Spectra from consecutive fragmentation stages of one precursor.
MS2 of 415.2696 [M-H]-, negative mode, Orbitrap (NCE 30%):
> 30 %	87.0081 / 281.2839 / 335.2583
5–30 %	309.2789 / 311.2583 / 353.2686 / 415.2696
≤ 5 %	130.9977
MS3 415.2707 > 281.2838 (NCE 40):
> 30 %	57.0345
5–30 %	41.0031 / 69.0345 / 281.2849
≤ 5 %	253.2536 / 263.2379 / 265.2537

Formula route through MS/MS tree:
C22H39O7- -(C3H2O6)-> C19H37O-
Neutral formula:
C22H40O7
Compound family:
Organic acids and derivatives > Carboxylic acids and derivatives
Metabolite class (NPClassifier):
Fatty acids > Fatty Acids and Conjugates > Dicarboxylic acids
Name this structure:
Agaric acid
Which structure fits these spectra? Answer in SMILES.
CCCCCCCCCCCCCCCCC(C(=O)O)C(O)(CC(=O)O)C(=O)O
Known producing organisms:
Ischnoderma benzoinum
